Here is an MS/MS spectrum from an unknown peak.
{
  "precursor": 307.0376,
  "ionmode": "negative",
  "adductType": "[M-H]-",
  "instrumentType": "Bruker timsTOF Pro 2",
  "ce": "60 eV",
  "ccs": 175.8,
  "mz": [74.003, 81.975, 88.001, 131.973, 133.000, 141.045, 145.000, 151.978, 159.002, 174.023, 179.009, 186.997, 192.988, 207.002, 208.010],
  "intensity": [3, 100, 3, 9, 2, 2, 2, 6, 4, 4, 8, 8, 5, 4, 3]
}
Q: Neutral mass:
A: 308.0442
Q: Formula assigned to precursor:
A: C11H10F3N2O3S-
Q: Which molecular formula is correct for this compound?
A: C11H11F3N2O3S
Q: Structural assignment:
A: CN(Cc1nc(C(F)(F)F)cs1)C(=O)C1(C(=O)O)CC1
